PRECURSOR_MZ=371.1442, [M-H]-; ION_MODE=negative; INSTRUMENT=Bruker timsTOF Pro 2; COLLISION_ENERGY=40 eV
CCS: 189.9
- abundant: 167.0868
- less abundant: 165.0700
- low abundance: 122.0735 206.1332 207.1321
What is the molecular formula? C20H24N2O3S
Which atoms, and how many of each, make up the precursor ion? C20H23N2O3S-
Canonical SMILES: O=C(NCCN1CCS(=O)(=O)CC1)C(c1ccccc1)c1ccccc1
